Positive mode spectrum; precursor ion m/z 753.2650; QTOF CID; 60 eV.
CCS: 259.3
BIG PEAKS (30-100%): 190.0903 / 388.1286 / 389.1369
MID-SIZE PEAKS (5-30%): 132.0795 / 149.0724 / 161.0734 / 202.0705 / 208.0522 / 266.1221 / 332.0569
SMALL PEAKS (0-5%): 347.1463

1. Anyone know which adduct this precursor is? [2M+Na]+
2. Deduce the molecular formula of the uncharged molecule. C20H19N3O4
3. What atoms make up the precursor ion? C40H38N6NaO8+
4. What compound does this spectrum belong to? 6-[3-(2-methoxyphenyl)-1,2,4-oxadiazol-5-yl]-4-methyl-5-phenylmorpholin-3-one
5. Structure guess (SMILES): COc1ccccc1-c1noc(C2OCC(=O)N(C)C2c2ccccc2)n1
